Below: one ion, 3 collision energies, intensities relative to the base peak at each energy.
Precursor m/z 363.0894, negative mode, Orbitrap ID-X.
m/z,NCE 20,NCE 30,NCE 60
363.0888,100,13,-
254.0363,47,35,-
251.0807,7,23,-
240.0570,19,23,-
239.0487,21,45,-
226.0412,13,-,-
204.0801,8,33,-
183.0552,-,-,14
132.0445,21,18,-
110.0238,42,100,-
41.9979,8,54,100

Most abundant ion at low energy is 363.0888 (C21H16ClN2O2-); at high energy it is 41.9979 (CNO-).
Question: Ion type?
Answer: [M-H]-
Question: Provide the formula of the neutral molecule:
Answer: C21H17ClN2O2
Question: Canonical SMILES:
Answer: O=C(NCC(c1ccccc1Cl)c1c[nH]c2ccccc12)c1ccco1
